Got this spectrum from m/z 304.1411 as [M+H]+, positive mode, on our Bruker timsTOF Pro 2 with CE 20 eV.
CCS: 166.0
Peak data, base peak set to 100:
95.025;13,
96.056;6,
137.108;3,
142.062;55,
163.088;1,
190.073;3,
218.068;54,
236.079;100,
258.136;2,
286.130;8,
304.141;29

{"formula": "C14H17N5O3", "smiles": "O=C(O)Cn1ccc(NC(=O)c2ccnn2CC2CCC2)n1", "name": "2-{3-[1-(cyclobutylmethyl)-1H-pyrazole-5-amido]-1H-pyrazol-1-yl}acetic acid"}
